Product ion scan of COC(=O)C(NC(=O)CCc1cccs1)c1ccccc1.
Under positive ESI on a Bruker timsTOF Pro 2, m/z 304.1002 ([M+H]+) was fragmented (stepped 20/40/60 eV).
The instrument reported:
77.038/17% C6H5+
79.054/11% C6H7+
91.054/20% C7H7+
93.070/4% C7H9+
97.011/100% C5H5S+
99.007/6% C4H3O3+
105.034/5% C7H5O+
106.065/87% C7H8N+
111.027/3% C6H7S+
121.065/99% C8H9O+
149.060/78% C9H9O2+
166.087/51% C9H12NO2+
185.042/2%
244.080/21% C14H14NOS+
Collision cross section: 164.5
